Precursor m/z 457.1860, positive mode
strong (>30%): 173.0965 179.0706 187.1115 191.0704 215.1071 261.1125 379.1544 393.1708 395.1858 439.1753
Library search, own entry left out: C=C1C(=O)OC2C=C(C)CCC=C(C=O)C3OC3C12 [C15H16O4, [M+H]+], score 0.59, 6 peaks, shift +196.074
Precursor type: [M+H]+
Which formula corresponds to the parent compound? C25H28O8
Precursor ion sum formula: C25H29O8+
Assigned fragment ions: 439.1753 C25H27O7+, 379.1544 C23H23O5+, 261.1125 C15H17O4+, 187.1115 C13H15O+, 179.0706 C10H11O3+
Translate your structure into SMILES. C=C1C2(C)CC3C4(C)OC(C5OC56C4=CC(=O)OC6(C)C)C3(C)C13C(=O)OC(C)C3(O)C2=O
MS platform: Orbitrap ID-X
Which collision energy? NCE 30
